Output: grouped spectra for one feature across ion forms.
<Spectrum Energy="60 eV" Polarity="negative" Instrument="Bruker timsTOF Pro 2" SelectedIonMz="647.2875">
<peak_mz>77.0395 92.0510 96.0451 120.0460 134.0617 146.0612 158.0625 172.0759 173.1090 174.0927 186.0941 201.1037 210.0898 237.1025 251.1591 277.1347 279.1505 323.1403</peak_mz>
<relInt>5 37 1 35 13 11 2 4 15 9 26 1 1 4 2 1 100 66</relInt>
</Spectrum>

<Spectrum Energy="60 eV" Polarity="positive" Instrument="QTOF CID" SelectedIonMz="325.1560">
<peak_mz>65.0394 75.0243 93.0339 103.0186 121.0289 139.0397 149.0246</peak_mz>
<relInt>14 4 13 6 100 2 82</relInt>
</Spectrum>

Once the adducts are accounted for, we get 324.1474 from 647.2875 as [2M-H]-, 324.1487 from 325.1560 as [M+H]+.
Q: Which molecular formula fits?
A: C19H20N2O3
Q: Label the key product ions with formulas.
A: from the [M+H]+ precursor, 149.0246 C8H5O3+, 121.0289 C7H5O2+, 103.0186 C7H3O+, 93.0339 C6H5O+, 65.0394 C5H5+
Q: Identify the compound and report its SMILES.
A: O=C(O)c1cccc(C(=O)N2CCCC(Nc3ccccc3)C2)c1
